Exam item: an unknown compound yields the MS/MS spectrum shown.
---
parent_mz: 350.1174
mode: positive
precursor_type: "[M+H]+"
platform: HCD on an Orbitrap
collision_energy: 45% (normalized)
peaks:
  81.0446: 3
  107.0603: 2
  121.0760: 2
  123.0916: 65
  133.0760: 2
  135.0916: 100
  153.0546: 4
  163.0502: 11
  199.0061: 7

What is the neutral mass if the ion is [M+H]+? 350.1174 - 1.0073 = 349.1101 Da.
Accurate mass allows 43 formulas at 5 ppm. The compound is C16H19N3O4S (+1.4 ppm, 9 rings plus double bonds).
Product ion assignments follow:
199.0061 C8H7O4S+, loss of C8H13N3
135.0916 C8H11N2+, loss of C8H9NO4S
123.0916 C7H11N2+, loss of C9H9NO4S
81.0446 C4H5N2+, loss of C12H15NO4S
Pieces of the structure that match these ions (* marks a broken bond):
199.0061 *S(=O)(=O)c1ccc(C(=O)OC)cc1
135.0916 *Cc1cnn2c1CCCC2
123.0916 *c1cnn2c1CCCC2
The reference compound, c1cc(S(=O)(=O)NCc2cnn3c2CCCC3)ccc1C(=O)OC, has the formula C16H19N3O4S.
Remember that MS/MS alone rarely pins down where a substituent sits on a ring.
